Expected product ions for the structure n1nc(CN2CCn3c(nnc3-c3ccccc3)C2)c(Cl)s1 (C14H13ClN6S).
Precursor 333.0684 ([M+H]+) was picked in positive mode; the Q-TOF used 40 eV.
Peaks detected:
INTENSE (over 30%):
172.087, 199.098
MODERATE (5 to 30%):
104.050, 104.956, 146.072, 158.071, 235.098, 236.105
FAINT (up to 5%):
159.079, 182.071
